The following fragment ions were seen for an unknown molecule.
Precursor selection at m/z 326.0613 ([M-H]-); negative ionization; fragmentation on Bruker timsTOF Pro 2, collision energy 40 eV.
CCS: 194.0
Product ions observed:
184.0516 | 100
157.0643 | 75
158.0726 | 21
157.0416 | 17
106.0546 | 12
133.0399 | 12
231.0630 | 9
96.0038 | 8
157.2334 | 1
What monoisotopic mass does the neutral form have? 327.0678. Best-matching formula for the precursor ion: C16H12N3O3S-. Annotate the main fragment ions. 184.0516 C10H6N3O-; 158.0726 C9H8N3-; 157.0416 C9H5N2O-; 96.0038 C5H4S-. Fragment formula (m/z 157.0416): C9H5N2O-. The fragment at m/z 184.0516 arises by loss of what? C6H6O2S. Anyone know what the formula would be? C16H13N3O3S. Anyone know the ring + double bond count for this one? 12. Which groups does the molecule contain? carboxylic acid; amide; benzene ring; thiophene; pyrazole. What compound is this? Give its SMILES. O=C(Cc1cccs1)Nc1ccc(-n2ccc(C(=O)O)n2)cc1.
